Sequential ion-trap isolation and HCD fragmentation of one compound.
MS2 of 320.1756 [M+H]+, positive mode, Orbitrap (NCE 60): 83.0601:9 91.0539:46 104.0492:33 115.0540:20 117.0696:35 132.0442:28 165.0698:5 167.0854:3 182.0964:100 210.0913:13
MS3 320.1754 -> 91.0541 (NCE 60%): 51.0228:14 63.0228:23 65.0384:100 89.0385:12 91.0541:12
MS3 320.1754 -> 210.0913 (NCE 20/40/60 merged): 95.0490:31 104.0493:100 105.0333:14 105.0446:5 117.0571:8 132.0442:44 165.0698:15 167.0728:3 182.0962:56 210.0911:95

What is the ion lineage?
C20H22N3O+ -(C6H10N2)-> C14H12NO+
1. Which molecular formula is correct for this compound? C20H21N3O
2. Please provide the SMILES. Cc1nccn1CCC(C(N)=O)(c1ccccc1)c1ccccc1
3. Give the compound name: Imidafenacin
